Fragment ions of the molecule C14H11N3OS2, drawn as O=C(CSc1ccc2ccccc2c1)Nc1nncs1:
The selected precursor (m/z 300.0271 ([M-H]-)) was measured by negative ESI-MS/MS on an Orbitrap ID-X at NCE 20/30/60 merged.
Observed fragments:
{41.014 : 8; 41.998 : 2 "CNO-"; 57.975 : 34 "CNS-"; 66.009 : 2; 82.017 : 2; 99.997 : 18 "C2H2N3S-"; 159.027 : 45 "C10H7S-"; 167.061 : 24; 173.042 : 4 "C11H9S-"; 199.022 : 14 "C12H7OS-"; 226.044 : 5; 241.044 : 100; 300.026 : 81 "C14H10N3OS2-"}
